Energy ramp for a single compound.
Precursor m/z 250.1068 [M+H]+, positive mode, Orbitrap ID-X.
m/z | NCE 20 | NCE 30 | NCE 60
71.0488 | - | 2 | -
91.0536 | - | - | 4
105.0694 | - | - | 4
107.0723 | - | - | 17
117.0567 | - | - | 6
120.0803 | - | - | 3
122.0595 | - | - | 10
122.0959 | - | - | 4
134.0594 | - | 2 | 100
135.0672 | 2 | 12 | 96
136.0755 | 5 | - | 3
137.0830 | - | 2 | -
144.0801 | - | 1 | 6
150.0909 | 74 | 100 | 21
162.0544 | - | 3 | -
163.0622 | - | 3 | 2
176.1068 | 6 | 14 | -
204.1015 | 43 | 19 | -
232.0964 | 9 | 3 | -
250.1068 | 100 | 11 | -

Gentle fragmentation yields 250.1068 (C13H16NO4+) as the main ion, while stronger fragmentation makes 134.0594 (C8H8NO+) the main ion.
Q: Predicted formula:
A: C13H15NO4
Q: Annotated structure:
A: COc1ccc(C)cc1N1CC(C(=O)O)CC1=O
